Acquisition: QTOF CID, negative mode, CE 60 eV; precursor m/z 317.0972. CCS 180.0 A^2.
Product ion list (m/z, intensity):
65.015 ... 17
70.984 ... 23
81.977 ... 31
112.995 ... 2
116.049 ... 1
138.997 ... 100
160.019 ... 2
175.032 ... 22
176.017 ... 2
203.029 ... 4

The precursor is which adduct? [M-H]-. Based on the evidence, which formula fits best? C16H18N2O3S. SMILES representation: O=C(COCC1CCCO1)Nc1cc(-c2ccccc2)ns1.
